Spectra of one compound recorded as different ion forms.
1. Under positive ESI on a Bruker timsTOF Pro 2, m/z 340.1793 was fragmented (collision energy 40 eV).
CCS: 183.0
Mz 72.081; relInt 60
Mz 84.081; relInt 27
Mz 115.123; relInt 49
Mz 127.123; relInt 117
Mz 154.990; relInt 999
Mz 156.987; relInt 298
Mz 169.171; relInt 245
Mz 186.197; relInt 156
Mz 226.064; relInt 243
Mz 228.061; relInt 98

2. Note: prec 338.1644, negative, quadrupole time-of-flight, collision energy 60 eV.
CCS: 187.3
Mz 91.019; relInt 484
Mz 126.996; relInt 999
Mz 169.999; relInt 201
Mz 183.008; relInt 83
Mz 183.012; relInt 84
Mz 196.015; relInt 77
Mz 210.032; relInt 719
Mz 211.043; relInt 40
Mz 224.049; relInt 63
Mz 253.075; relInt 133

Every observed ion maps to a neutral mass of 339.1720 from 340.1793 as [M+H]+, 339.1717 from 338.1644 as [M-H]-.
So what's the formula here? C17H26ClN3O2. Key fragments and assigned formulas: from the [M+H]+ precursor, 226.064 C11H13ClNO2+, 186.197 C10H24N3+, 169.171 C10H21N2+, 154.990 C7H4ClO2+, 127.123 C7H15N2+. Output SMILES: CCN1CCN(CC(C)CNC(=O)c2ccc(Cl)cc2O)CC1.
